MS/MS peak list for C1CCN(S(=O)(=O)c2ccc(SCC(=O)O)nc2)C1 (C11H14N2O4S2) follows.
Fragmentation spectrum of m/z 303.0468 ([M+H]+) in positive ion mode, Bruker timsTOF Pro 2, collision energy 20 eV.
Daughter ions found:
#	peak_mz	height	assignment
1	303.047	1.00	C11H15N2O4S2+
2	285.036	0.35	C11H13N2O3S2+
3	257.041	0.18	C10H13N2O2S2+
4	233.989	0.10	C7H8NO4S2+
5	217.976	0.11
6	215.979	0.93	C7H6NO3S2+
7	168.012	0.18	C7H6NO2S+
8	124.022	0.12	C6H6NS+
